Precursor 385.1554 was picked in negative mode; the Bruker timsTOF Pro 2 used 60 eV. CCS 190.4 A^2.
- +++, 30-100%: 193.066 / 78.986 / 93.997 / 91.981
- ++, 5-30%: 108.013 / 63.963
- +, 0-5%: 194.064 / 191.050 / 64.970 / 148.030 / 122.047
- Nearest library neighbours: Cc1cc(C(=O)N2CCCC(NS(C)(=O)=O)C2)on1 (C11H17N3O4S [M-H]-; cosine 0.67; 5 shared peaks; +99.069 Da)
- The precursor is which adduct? [M-H]-
- Exact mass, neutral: 386.1624
- Candidate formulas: C16H26N4O5S (+0.7 ppm), C16H24ClFN6O2 (-1.7 ppm), C15H30O9S (+4.2 ppm), C16H33Cl2N2O2P (-7.8 ppm); 104 CHNOPSFCl formulas within 10 ppm
- Which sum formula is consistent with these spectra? C16H26N4O5S
- Output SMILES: Cc1cnc(OC(C)C)c(NC(=O)N2CCOCC2CNS(C)(=O)=O)c1
